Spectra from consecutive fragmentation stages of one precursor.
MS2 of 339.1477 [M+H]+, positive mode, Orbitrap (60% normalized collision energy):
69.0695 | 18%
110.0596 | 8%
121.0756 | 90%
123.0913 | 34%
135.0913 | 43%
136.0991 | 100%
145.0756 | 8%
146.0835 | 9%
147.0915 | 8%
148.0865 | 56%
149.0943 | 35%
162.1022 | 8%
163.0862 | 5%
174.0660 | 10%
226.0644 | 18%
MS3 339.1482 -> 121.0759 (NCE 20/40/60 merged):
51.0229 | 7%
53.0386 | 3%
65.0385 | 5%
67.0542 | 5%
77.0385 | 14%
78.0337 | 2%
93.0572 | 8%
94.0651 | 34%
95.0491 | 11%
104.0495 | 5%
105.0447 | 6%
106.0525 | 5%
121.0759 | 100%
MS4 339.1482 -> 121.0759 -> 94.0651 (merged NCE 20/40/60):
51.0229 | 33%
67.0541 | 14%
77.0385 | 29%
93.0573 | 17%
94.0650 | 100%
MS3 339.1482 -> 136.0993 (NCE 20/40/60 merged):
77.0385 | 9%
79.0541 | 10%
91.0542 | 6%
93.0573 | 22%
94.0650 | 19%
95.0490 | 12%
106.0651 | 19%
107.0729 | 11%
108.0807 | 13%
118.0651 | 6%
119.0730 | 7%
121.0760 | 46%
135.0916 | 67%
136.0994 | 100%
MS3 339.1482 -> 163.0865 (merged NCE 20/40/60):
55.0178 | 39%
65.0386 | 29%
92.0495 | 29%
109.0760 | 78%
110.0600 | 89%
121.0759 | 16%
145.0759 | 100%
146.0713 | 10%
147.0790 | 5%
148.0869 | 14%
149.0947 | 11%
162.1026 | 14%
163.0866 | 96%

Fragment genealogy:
C15H23N4O3S+ -(C8H14N2O3S)-> C7H9N2+ -(CHN)-> C6H8N+
C15H23N4O3S+ -(C7H11N2O3S)-> C8H12N2+
C15H23N4O3S+ -(C6H12N2O2S)-> C9H11N2O+
Formula: C15H22N4O3S. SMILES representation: Cc1cc2c(cc1NC(=O)NC1CCCC1)N(C)S(=O)(=O)N2C.
